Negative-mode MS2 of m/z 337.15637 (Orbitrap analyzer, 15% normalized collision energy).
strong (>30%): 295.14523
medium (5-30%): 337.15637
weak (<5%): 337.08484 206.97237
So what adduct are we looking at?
[M-H]-
So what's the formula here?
C20H22N2O3
Can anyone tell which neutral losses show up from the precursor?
C2H2O (ketene) to 295.14523
Assigned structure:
COc1cc(C)cc(CNC(=O)C2Cc3ccccc3N2C(C)=O)c1
